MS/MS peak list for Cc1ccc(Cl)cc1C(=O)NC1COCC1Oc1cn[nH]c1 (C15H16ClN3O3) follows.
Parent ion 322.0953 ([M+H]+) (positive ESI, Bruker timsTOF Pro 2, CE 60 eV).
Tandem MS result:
HIGH, above 30% of base peak: m/z 125.016
MID, 5-30%: m/z 89.039,153.010,99.000
Ion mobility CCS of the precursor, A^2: 170.5
